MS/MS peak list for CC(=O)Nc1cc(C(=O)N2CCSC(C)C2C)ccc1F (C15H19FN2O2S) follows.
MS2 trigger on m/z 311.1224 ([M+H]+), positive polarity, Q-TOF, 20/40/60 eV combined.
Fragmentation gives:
m/z 83.0296 / 3; 90.0344 / 6; 110.0408 / 28; 138.0357 / 13; 152.0518 / 6; 180.0468 / 100; 255.0607 / 3; 311.1236 / 7
CCS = 170.3
